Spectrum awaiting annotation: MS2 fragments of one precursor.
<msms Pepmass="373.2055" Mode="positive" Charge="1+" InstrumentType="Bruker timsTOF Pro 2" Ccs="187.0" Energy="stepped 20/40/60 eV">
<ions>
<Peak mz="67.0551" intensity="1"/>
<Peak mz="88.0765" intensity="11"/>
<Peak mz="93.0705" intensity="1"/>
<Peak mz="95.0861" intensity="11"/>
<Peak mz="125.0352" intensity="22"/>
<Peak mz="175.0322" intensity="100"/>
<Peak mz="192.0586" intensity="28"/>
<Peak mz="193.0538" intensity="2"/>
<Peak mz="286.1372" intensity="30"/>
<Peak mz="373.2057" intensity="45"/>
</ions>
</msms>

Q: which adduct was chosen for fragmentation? [M+H]+. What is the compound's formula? C17H26F2N4O3. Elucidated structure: Cn1nc(C(=O)NCC2(N3CCOCC3)CCCCC2)cc1OC(F)F.
